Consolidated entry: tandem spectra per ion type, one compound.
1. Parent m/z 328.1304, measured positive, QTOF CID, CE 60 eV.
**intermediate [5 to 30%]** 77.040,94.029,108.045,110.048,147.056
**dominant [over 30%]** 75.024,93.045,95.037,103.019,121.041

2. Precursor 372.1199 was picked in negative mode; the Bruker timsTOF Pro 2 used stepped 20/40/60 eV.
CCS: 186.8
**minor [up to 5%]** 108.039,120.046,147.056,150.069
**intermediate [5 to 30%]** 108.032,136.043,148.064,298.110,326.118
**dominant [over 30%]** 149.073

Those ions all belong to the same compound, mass 327.1231 from 328.1304 as [M+H]+; 327.1217 from 372.1199 as [M+HCOO]-.
{"formula": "C17H17N3O4", "fragments": "from the [M+HCOO]- precursor, 326.118 C17H16N3O4-; 149.073 C8H9N2O-; 148.064 C8H8N2O-; 147.056 C8H7N2O-; 120.046 C7H6NO-", "smiles": "CC1CN(C(=O)COc2ccc(C(N)=O)cc2)c2cccnc2O1"}
